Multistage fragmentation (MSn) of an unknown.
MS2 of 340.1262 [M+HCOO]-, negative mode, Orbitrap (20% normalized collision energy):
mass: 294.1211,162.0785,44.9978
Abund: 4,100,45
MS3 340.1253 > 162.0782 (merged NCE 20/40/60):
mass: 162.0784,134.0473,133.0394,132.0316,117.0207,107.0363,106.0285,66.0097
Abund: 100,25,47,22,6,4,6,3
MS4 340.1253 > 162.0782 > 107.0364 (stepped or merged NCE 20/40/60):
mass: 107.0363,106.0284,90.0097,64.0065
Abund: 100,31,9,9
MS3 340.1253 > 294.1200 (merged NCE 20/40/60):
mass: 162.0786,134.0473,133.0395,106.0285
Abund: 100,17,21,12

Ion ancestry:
C13H18N5O6- -(C6H10O6)-> C7H8N5- -(C3H5N)-> C4H3N4-
C13H18N5O6- -(CH2O2)-> C12H16N5O4-
Assigned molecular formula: C12H17N5O4. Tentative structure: CCNc1ncnc2c1ncn2C1OC(CO)C(O)C1O. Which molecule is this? n6-ethyladenosine.
